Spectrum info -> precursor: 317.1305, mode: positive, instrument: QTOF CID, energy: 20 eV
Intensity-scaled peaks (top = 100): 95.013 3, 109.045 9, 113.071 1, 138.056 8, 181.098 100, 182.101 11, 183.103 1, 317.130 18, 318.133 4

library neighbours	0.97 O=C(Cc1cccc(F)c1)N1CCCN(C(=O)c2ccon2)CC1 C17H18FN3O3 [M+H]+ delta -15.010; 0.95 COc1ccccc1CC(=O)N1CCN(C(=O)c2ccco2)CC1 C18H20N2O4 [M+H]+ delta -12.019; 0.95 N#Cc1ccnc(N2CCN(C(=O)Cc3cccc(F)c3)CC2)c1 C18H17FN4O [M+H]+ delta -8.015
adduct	[M+H]+
candidate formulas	C9H19ClF2N6O2 (+1.9 ppm), C9H24N4O4S2 (-2.1 ppm), C17H17FN2O3 (+2.9 ppm), C14H21FN2O3S (-7.8 ppm); 55 CHNOPSFCl formulas within 10 ppm
formula	C17H17FN2O3
fragments	109.045 C7H6F+
rdbe	10
smiles	O=C(Cc1ccccc1F)N1CCN(C(=O)c2ccco2)CC1
name	2-(2-fluorophenyl)-1-[4-(furan-2-carbonyl)piperazin-1-yl]ethan-1-one
